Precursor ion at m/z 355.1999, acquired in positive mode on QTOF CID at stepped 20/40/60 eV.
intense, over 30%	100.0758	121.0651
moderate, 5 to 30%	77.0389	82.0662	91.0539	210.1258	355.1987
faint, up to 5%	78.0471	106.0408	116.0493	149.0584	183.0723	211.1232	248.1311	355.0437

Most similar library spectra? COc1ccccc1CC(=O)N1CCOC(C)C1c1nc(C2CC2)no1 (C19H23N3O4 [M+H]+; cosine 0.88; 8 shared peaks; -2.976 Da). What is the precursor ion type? [M+Na]+. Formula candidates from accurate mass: C19H28N2O3 (+2.1 ppm), C17H30F2N2S (+2.7 ppm), C16H32N2O3S (-8.1 ppm); 18 CHNOPSFCl formulas within 10 ppm. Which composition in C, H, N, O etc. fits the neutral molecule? C19H28N2O3. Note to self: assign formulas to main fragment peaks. 121.0651 C8H9O+, 100.0758 C5H10NO+, 91.0539 C7H7+. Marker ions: 100.0758 = methylene-morpholinium; 91.0539 = benzyl/tropylium; 77.0389 = phenyl. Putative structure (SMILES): COc1cccc2c1CCC2NC(=O)N1CC(C)(C)OC(C)(C)C1.
